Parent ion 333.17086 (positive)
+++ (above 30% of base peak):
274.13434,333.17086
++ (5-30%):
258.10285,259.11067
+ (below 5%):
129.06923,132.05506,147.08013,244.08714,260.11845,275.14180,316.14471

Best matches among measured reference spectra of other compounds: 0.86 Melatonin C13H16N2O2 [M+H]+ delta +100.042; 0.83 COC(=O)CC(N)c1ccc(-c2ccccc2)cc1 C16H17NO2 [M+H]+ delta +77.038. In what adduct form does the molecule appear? [M+H]+. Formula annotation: C20H20N4O. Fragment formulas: 274.13434 C18H16N3+, 258.10285 C17H12N3+. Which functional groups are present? amide, benzene ring, imidazole. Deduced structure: Cc1ccc(-c2nc3n(C)c4ccccc4n3c2CCC(N)=O)cc1. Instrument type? Orbitrap ID-X. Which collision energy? stepped or merged NCE 15/20/45/60.
